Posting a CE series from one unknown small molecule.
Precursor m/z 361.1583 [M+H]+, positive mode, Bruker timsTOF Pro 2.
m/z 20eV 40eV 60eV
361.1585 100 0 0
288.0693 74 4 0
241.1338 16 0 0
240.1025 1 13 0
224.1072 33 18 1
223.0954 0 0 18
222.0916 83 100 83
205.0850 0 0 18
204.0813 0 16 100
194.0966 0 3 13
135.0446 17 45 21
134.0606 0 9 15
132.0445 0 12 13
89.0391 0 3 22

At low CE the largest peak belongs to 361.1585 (C19H25N2O3S+); by high CE, 204.0813 (C15H10N+) is largest.
Assign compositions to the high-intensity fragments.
288.0693 C15H14NO3S+, 241.1338 C15H17N2O+, 224.1072 C15H14NO+, 222.0916 C15H12NO+, 204.0813 C15H10N+, 194.0966 C14H12N+, 134.0606 C8H8NO+, 132.0445 C8H6NO+
Chemical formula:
C19H24N2O3S
SMILES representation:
CC(C)(C)S(=O)(=O)Cc1cccc(NC(=O)c2cccc(CN)c2)c1
